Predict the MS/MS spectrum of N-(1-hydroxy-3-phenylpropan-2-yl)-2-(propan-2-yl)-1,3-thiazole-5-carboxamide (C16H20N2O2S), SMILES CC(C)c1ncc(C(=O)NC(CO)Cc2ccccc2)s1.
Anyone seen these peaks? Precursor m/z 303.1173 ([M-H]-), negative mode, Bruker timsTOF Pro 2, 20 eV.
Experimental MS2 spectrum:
84.010(31),126.038(67),176.071(100),303.118(77)
CCS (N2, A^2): 178.5
